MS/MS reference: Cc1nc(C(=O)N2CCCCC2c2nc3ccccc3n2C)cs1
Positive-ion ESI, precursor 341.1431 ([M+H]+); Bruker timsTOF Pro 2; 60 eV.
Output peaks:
98.0061/160;126.0012/1000;133.0764/97;157.0763/68;170.0839/59;171.0920/66;183.0920/59
CCS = 180.9
